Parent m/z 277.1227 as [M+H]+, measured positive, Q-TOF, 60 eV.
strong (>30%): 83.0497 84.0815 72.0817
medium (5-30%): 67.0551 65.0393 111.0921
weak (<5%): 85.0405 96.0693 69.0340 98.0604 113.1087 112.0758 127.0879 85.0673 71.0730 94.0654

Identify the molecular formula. C11H20N2O4S
Fragment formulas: 111.0921 C6H11N2+, 96.0693 C5H8N2+, 85.0405 C3H5N2O+, 84.0815 C5H10N+, 83.0497 C5H7O+, 72.0817 C4H10N+, 67.0551 C5H7+, 65.0393 C5H5+
Elucidated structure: C(C1CCOC1)S(=O)(=O)NC1C(=O)NCC1(C)C
